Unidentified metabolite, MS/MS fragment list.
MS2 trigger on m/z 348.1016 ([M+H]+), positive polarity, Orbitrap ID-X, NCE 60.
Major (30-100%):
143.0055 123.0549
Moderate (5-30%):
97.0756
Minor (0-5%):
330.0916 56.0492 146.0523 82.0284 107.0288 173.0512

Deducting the [M+H]+ adduct from the precursor gives 348.1016 - 1.0073 = 347.0943 Da.
Of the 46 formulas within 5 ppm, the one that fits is C16H15ClFN5O (-1.7 ppm, RDBE 11).
Which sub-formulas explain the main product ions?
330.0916 C16H14ClFN5+, loss of water (H2O)
143.0055 C7H5ClF+, loss of C9H11N5O
123.0549 C6H7N2O+, loss of C10H9ClFN3
97.0756 C5H9N2+, loss of C11H7ClFN3O
Substructure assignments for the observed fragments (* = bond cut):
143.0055 *Cc1c(F)cccc1Cl
123.0549 *C(=O)c1cn(C)nc1C
97.0756 *c1cn(C)nc1C
Correct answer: Cc1nn(C)cc1C(=O)Nc1ccn(Cc2c(F)cccc2Cl)n1 with formula C16H15ClFN5O
